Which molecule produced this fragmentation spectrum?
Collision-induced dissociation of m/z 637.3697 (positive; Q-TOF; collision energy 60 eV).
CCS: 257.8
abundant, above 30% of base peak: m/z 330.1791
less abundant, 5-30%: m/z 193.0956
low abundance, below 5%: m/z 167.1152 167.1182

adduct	[2M+Na]+
formula	C16H25N3O3
smiles	c1ccc(CNC(=O)NC(CC(C)C)C(=O)NC)c(OC)c1
name	2-({[(2-methoxyphenyl)methyl]carbamoyl}amino)-N,4-dimethylpentanamide
